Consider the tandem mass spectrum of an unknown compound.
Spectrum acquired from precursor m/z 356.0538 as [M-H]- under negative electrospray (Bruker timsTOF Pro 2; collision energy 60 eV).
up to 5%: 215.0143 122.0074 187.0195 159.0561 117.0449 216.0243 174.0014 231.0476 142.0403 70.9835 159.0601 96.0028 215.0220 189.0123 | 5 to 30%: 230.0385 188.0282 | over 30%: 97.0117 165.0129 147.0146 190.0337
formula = C17H15N3O2S2
smiles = CC(=O)Nc1ccc(-c2csc(NC(=O)c3ccc(C)s3)n2)cc1
